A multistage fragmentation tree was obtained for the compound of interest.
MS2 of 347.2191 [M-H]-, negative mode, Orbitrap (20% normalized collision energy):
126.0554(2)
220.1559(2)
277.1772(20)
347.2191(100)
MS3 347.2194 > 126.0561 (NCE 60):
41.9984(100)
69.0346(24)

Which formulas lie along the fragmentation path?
C17H27N6O2- -(C11H19N5)-> C6H8NO2-
1. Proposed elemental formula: C17H28N6O2
2. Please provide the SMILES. CCCC(=O)NCC(=O)Nc1c(C)nc(N2CCN(C)CC2)nc1C
